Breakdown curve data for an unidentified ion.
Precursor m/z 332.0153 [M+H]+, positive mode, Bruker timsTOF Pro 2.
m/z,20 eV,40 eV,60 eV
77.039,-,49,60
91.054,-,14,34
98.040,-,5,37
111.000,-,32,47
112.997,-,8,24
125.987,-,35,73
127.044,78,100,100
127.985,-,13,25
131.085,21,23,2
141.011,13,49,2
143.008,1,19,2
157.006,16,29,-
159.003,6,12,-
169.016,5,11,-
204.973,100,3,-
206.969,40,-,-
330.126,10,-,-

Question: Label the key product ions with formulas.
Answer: 204.973 C7H6ClO3S+, 98.040 C5H5FN+, 91.054 C7H7+, 77.039 C6H5+
Question: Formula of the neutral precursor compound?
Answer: C13H11ClFNO4S
Question: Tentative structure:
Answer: COc1ccc(S(=O)(=O)Nc2c(O)cccc2F)cc1Cl
